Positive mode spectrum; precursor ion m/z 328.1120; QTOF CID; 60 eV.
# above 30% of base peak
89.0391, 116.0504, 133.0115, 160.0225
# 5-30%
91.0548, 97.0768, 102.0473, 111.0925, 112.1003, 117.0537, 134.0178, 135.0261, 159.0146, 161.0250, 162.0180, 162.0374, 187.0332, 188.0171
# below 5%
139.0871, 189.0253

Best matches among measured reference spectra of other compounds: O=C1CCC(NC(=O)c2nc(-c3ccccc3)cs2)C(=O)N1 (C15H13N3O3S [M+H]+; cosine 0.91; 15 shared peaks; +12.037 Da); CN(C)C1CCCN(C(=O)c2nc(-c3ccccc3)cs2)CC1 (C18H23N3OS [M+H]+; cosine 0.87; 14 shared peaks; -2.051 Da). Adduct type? [M+H]+. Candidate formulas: C17H17N3O2S (+1.8 ppm), C10H19F5NO3P (+7.5 ppm), C10H18FN3O8 (-9.4 ppm); 57 CHNOPSFCl formulas within 10 ppm. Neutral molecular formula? C17H17N3O2S. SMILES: O=C(c1nc(-c2ccccc2)cs1)N1CCN(C2CC2)C(=O)C1. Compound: 1-cyclopropyl-4-(4-phenyl-1,3-thiazole-2-carbonyl)piperazin-2-one.
